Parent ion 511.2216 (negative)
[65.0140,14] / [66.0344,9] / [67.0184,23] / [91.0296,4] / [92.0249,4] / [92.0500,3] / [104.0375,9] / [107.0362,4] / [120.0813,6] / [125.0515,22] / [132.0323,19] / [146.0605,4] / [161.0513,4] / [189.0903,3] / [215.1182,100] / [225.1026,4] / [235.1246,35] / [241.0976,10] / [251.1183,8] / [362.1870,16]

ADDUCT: [M+HCOO]-
NEUTRAL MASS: 466.2241
FORMULA: C23H27FN8O2
SMILES: O=C(Nc1ccc(F)c(NC(=O)C2CCCCC2)c1)C1CCN(c2ccc3nnnn3n2)CC1
INSTRUMENT: Orbitrap ID-X
COLLISION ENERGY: 60% (normalized)
